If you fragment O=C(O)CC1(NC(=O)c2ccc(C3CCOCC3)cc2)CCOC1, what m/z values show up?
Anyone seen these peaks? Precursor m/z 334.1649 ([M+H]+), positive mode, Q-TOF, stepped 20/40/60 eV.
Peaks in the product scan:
strong (over 30%): 189.0918 [C12H13O2+]; 334.1658 [C18H24NO5+]
medium (5 to 30%): 91.0547 [C7H7+]; 206.1182 [C12H16NO2+]; 128.0638 [C10H8+]
weak (up to 5%): 105.0705 [C8H9+]; 129.0589 [C9H7N+]; 117.0706 [C9H9+]; 115.0547 [C9H7+]; 274.1445 [C16H20NO3+]; 316.1548 [C18H22NO4+]; 83.0500 [C5H7O+]
